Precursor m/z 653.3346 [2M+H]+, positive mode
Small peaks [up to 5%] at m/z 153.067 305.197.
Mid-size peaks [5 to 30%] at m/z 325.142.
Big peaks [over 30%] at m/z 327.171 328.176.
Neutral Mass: 326.1630
Formula: C19H22N2O3
Rdbe: 10
Smiles: Cn1ccc(C(=O)NCC2(c3ccccc3)CCOCC2)cc1=O
Instrument: Bruker timsTOF Pro 2
Collision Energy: 40 eV
Ccs: 257.4
